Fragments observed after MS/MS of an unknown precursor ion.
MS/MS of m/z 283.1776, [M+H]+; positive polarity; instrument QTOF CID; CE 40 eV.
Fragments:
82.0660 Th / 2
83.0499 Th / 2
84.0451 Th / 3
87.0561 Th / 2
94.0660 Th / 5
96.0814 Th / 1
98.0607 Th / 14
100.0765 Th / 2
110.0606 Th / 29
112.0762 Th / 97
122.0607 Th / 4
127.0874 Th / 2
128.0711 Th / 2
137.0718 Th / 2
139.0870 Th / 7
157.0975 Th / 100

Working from [M+H]+: M = 283.1776 - 1.0073 = 282.1703 Da.
For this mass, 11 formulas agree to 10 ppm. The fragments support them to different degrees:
C13H22N4O3 +4.0 ppm, 100%
C11H19FN8 -4.8 ppm, 63%
C11H24F2N4S +4.8 ppm, 44%
C13H22F4N2 -5.6 ppm, 1%
C8H20F2N8O -8.8 ppm, 83%
The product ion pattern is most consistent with C13H22N4O3 (mass error +4.0 ppm, RDBE 5).
Taking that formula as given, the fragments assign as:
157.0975 C7H13N2O2+, loss of C6H10N2O
139.0870 C7H11N2O+, loss of C6H12N2O2
112.0762 C6H10NO+, loss of C7H13N3O2
110.0606 C6H8NO+, loss of C7H15N3O2
98.0607 C5H8NO+, loss of C8H15N3O2
Pretty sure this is CCCCc1nc(CN2CCC(O)(C(N)=O)CC2)no1 - formula checks out as C13H22N4O3.
